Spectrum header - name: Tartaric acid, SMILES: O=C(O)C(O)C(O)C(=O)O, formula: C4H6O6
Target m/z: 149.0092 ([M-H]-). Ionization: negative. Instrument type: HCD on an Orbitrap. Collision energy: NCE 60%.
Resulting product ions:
[41.003 [642](C2HO-) 43.019 [999](C2H3O-) 44.998 [442](CHO2-) 59.013 [386](C2H3O2-) 72.993 [902](C2HO3-) 87.008 [119](C3H3O3-)]
